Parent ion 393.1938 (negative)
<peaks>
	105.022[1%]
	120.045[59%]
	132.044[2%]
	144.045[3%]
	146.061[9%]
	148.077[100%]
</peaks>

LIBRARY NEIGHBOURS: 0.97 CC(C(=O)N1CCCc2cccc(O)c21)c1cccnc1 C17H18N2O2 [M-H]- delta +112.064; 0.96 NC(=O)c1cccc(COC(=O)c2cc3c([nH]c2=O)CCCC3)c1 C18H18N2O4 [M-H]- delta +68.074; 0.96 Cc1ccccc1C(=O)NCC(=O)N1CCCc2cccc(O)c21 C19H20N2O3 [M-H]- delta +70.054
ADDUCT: [M-H]-
CANDIDATE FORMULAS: C19H35FO3S2 (-0.2 ppm), C22H26N4O3 (+1.5 ppm), C22H26F4N2 (-5.4 ppm), C20H36Cl2O3 (-7.8 ppm); 71 CHNOPSFCl formulas within 10 ppm
FORMULA: C22H26N4O3
SMILES: c1ccc(O)c2c1CCCN2C(=O)CCC(=O)N1CCN(c2ccccn2)CC1
INSTRUMENT: Bruker timsTOF Pro 2
COLLISION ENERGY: 60 eV
CCS: 198.1
